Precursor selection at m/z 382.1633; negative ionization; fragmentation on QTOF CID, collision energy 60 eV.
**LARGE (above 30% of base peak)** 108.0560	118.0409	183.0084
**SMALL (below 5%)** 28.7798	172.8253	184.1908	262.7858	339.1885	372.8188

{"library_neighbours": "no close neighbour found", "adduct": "[M+HCOO]-", "formula": "C17H19N7O", "precursor_ion": "C18H20N7O3-", "fragments": "118.0409 C6H4N3-; 108.0560 C5H6N3-", "smiles": "O=C(c1ccc2nncn2c1)N1CCCC1Cn1cc(C2CC2)nn1"}
